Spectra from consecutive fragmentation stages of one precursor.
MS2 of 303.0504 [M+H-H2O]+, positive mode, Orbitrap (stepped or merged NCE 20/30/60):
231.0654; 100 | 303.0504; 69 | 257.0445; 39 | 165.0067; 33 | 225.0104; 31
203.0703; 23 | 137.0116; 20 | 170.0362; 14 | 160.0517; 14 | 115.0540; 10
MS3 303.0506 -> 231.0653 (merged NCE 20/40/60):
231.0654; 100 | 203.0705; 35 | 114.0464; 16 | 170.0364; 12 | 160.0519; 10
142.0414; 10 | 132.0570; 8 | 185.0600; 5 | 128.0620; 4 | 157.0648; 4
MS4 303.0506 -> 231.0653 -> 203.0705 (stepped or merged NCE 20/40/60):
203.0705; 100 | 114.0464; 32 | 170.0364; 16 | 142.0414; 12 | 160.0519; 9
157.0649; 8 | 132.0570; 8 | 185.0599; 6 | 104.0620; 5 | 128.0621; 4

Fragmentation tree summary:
C15H11O7+ -(C2O3)-> C13H11O4+ -(CO)-> C12H11O3+
What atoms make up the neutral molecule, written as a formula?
C15H12O8
What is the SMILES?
COc1cc(O)c(C(=O)O)c(-c2c(C)cc(C(=O)O)oc2=O)c1
Common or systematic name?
alternarian acid
